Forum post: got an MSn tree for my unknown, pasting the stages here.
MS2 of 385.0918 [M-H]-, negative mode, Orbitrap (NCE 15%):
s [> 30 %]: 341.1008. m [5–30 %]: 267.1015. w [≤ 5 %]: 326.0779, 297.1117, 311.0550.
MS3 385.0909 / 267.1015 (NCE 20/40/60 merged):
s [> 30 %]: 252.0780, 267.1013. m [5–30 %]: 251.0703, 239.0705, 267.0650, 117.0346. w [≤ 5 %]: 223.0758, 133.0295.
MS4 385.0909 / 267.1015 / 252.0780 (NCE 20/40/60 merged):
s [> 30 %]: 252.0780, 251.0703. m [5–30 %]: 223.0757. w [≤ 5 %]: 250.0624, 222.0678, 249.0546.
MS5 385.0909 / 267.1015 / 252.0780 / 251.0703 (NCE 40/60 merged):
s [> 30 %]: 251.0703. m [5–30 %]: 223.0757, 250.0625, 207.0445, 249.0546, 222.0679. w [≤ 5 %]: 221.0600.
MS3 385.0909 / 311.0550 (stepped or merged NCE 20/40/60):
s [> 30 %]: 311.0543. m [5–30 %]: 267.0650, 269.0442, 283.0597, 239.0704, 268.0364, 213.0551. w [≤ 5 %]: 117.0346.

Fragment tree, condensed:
C20H17O8-, minus C3H2O5 gives C17H15O3-, minus CH3 gives C16H12O3-, minus H gives C16H11O3-
C20H17O8-, minus C3H6O2 gives C17H11O6-
Question: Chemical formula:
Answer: C20H18O8
Question: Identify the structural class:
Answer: Benzenoids > Benzene and substituted derivatives > Biphenyls and derivatives
Question: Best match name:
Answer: Terphenolide
Question: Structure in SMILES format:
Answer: COc1cc(-c2ccc(O)cc2)c(OC)c(O)c1C1=CC(=O)OC1CC(=O)O
